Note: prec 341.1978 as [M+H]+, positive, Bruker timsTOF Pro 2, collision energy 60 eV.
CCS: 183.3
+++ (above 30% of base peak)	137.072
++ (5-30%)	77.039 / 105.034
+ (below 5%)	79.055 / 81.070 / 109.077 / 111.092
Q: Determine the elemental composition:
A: C19H24N4O2
Q: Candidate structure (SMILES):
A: Cc1nn(C)c(C)c1C(=O)NC1CCN(C(=O)c2ccccc2)CC1
